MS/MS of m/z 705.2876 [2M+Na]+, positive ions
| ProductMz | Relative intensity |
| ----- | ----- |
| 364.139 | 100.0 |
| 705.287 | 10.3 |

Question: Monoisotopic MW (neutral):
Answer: 341.1488
Question: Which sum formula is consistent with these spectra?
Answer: C17H19N5O3
Question: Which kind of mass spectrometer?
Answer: Bruker timsTOF Pro 2
Question: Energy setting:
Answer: 20 eV
Question: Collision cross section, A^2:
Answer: 273.2
